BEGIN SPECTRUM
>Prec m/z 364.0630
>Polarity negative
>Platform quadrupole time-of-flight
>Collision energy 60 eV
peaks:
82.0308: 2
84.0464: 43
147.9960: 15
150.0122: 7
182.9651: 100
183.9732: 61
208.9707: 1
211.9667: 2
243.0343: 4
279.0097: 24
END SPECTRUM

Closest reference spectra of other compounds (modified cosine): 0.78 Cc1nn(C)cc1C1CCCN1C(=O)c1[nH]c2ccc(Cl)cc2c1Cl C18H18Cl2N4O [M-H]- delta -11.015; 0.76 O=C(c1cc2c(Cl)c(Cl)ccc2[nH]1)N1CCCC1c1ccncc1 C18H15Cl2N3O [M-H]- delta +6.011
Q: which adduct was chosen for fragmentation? [M-H]-
Monoisotopic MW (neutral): 365.0698
Formulas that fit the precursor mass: C17H17Cl2N3O2 (+1.4 ppm), C13H9F2N7O4 (+5.1 ppm), C16H13F6NS (+8.2 ppm); 129 CHNOPSFCl formulas within 10 ppm
Molecular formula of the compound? C17H17Cl2N3O2
Top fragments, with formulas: 279.0097 C13H9Cl2N2O-, 183.9732 C8H4Cl2N-, 182.9651 C8H3Cl2N-, 147.9960 C8H3ClN-, 84.0464 C4H6NO-
Which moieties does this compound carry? amide, lactam, benzene ring, indole, pyrrolidine, aryl chloride
Which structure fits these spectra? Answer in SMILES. O=C(c1[nH]c2ccc(Cl)cc2c1Cl)N1CCC(N2CCCC2=O)C1
Chemical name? 1'-(3,5-dichloro-1H-indole-2-carbonyl)-[1,3'-bipyrrolidin]-2-one
